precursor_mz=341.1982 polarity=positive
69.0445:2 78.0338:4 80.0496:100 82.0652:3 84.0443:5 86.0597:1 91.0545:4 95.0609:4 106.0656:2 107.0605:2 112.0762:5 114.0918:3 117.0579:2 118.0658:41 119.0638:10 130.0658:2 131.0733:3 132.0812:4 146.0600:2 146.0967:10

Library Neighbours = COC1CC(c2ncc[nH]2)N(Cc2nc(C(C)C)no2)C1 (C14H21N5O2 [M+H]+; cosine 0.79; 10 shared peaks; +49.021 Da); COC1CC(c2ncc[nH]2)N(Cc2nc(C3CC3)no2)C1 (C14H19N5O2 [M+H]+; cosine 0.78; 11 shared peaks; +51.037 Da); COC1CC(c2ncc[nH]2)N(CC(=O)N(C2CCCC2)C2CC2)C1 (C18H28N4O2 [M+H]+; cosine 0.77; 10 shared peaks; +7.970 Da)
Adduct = [M+H]+
Formula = C19H24N4O2
Fragments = 146.0967 C10H12N+; 118.0658 C8H8N+; 80.0496 C5H6N+
Rdbe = 10
Groups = amide, methoxy, tertiary amine, benzene ring, pyrrolidine, imidazole
Smiles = c1cccc2c1N(C(=O)CN1CC(OC)CC1c1ncc[nH]1)CCC2
Instrument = Bruker timsTOF Pro 2
Collision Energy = 60 eV
Ccs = 182.2
